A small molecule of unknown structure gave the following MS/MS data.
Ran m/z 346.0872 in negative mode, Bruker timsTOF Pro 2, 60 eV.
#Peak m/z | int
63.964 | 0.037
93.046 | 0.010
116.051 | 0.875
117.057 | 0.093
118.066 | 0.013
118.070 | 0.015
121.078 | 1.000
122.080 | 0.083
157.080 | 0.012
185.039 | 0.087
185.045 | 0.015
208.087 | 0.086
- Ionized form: [M-H]-
- Composition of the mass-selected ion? C16H16N3O4S-
- Key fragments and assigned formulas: 185.039 C7H9N2O2S-, 121.078 C7H9N2-, 116.051 C8H6N-, 63.964 O2S-
- Empirical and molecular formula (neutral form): C16H17N3O4S
- Annotated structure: O=C(O)c1cccc2c1N(S(=O)(=O)c1cn3c(n1)CCCC3)CC2
